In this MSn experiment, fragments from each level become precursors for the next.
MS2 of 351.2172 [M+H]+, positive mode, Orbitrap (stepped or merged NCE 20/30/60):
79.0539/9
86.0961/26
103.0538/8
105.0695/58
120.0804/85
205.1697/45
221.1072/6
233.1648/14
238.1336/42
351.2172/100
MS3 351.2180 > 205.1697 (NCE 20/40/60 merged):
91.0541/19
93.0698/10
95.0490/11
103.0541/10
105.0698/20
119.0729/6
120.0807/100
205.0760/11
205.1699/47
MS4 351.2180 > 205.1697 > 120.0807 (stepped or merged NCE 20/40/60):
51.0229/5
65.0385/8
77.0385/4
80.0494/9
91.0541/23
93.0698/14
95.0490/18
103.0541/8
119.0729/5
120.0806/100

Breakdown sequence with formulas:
C21H27N4O+ -(C8H6N2O)-> C13H21N2+ -(C5H11N)-> C8H10N+
Which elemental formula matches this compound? C21H26N4O
Annotated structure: c1cccc2c1ncn2Cc1cccc(CNC(=O)C(N)C(C)(C)C)c1
